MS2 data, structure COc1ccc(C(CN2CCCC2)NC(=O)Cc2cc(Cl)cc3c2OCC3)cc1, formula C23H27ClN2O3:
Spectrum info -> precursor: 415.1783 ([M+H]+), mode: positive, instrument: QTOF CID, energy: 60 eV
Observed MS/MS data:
135.081 [100] [C9H11O+] | 204.139 [87] [C13H18NO+] | 105.070 [64] [C8H9+] | 121.065 [62] [C8H9O+] | 167.027 [55] [C9H8ClO+] | 173.120 [44] [C12H15N+] | 150.092 [42] [C9H12NO+] | 189.115 [32]
Ion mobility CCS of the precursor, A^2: 201.9
